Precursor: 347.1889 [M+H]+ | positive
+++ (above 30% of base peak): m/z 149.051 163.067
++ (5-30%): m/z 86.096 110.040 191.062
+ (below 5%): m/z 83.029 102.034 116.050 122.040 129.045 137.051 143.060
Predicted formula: C18H23FN4O2. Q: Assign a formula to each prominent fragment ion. 191.062 C10H8FN2O+, 163.067 C9H8FN2+, 149.051 C8H6FN2+, 143.060 C9H7N2+, 86.096 C5H12N+. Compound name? rac-N-[(3R,5R)-5-tert-butyl-2-oxopyrrolidin-3-yl]-3-(4-fluoro-1H-1,3-benzodiazol-2-yl)propanamide. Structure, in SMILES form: CC(C)(C)C1CC(NC(=O)CCc2nc3c(F)cccc3[nH]2)C(=O)N1. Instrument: Bruker timsTOF Pro 2. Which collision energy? 60 eV. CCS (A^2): 183.4.
